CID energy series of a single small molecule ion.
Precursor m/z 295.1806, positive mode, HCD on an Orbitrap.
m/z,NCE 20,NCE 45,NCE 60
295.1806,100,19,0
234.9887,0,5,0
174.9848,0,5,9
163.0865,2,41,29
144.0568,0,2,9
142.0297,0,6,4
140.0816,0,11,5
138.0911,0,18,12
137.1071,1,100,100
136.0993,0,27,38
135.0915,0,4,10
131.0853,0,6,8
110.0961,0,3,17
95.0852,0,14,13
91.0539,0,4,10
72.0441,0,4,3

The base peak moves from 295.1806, C19H23N2O+, at the lowest energy to 137.1071, C8H13N2+, at the highest.
- Give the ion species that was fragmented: [M+H]+
- Annotate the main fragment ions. 163.0865 C9H11N2O+, 137.1071 C8H13N2+, 136.0993 C8H12N2+, 135.0915 C8H11N2+, 91.0539 C7H7+
- Best-fit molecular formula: C19H22N2O
- Proposed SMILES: Cc1cc(C)c(NC(=O)C2CC2c2ccccc2C)c(C)n1
